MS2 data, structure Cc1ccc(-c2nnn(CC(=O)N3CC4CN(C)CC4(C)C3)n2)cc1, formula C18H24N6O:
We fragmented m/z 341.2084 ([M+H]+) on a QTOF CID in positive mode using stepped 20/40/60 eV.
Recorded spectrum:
mz,intensity,formula
70.065,41,C4H8N+
82.066,13,C5H8N+
91.054,8,C7H7+
94.065,17,C6H8N+
96.081,46,C6H10N+
108.081,57,C7H10N+
110.097,29,C7H12N+
119.050,13,C8H7O+
122.096,15,C8H12N+
139.123,18,C8H15N2+
165.139,77,C10H17N2+
167.118,13,C9H15N2O+
196.144,8,
285.196,17,
313.203,100,
341.209,70,C18H25N6O+
Collision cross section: 185.7
